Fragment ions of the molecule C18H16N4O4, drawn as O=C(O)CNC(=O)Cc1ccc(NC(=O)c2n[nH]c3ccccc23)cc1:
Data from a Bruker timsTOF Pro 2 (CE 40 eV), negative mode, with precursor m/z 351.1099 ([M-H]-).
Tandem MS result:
strong (>30%): 117.045 276.078 158.025 74.024
medium (5-30%): 233.071 132.045
Collision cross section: 190.6
